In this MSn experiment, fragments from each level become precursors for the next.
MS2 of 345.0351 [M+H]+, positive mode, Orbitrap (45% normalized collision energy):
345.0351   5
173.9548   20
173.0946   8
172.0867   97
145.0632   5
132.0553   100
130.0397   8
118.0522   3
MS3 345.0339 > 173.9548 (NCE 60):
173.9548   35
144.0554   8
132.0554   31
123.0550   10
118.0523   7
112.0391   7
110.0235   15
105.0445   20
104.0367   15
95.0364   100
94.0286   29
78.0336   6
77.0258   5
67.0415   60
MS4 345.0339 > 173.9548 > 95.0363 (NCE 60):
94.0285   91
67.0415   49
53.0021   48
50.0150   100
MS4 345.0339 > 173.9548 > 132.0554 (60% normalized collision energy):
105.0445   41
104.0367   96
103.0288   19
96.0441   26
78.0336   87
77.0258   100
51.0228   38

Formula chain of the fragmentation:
C15H14BrN4O+ -(C10H9N3)-> C5H5BrNO+ -(Br)-> C5H5NO+
State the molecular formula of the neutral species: C15H13BrN4O
Structure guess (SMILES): N#Cc1cc(N2CCC(Oc3ccncc3Br)C2)ccn1
Which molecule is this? 4-{3-[(3-bromopyridin-4-yl)oxy]pyrrolidin-1-yl}pyridine-2-carbonitrile
